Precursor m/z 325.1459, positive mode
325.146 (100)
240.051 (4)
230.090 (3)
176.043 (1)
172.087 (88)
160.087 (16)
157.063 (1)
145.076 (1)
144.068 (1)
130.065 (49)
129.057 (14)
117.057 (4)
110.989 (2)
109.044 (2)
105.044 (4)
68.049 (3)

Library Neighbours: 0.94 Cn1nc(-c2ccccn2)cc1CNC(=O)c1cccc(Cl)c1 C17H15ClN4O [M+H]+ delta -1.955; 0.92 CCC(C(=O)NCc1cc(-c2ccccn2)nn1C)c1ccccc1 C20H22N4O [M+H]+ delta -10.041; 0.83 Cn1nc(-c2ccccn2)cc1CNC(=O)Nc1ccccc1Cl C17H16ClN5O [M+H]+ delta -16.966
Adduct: [M+H]+
Neutral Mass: 324.1386
Candidate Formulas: C18H17FN4O (0.0 ppm), C11H25N4O3PS (+0.4 ppm), C15H18F2N4O2 (-3.6 ppm), C14H26Cl2N2O2 (+4.6 ppm), C11H14F2N10 (+4.7 ppm); 22 CHNOPSFCl formulas within 5 ppm
Formula: C18H17FN4O
Precursor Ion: C18H18FN4O+
Smiles: Cn1nc(-c2ccccn2)cc1CNC(=O)Cc1ccc(F)cc1
Instrument: Orbitrap ID-X
Collision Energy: NCE 20/45/60 merged
